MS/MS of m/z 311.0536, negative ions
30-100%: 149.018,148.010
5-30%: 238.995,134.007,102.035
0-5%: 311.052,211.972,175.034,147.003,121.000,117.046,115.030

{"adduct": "[M-H]-", "neutral_mass": "312.0602", "candidate_formulas": "C13H14ClFN4S (-1.0 ppm), C13H16N2O3S2 (+2.1 ppm), C6H16F3N4O3PS (-7.7 ppm), C17H12O6 (-8.0 ppm); 74 CHNOPSFCl formulas within 10 ppm", "formula": "C13H16N2O3S2", "fragments": "238.995 C9H7N2O2S2-, 149.018 C7H5N2S-, 148.010 C7H4N2S-, 134.007 C7H4NS-", "smiles": "O=S(=O)(CCOCC1CC1)Nc1nsc2ccccc12", "instrument": "Bruker timsTOF Pro 2", "collision_energy": "40 eV", "ccs": "171.9"}
